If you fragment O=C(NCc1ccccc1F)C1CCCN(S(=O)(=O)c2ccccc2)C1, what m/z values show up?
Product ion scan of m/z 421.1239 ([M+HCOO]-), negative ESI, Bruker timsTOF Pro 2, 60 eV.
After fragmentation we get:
182.0276 (9.8) [C8H8NO2S-]
156.0132 (32.9)
141.0011 (100.0) [C6H5O2S-]
93.0369 (5.2)
93.0344 (6.7) [C6H5O-]
92.0514 (8.7)
77.0399 (12.1) [C6H5-]
63.9614 (9.6) [O2S-]
CCS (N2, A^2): 194.6
